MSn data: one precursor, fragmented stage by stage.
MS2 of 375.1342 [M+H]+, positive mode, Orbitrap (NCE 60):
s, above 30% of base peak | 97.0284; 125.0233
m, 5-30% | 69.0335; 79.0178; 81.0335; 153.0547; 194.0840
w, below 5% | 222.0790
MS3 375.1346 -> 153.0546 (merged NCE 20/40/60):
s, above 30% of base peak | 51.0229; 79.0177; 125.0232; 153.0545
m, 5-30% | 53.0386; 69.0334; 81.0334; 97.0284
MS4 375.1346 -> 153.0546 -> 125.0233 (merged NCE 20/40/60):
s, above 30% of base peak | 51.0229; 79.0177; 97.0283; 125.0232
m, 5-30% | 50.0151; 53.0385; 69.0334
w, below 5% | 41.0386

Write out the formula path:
C22H19N2O4+ -(C14H10N2O)-> C8H9O3+ -(C2H4)-> C6H5O3+
Question: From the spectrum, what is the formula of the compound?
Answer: C22H18N2O4
Question: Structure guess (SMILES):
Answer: CCOC(=O)c1ccc(COc2ccc(-c3cnc4ccccc4n3)cc2)o1
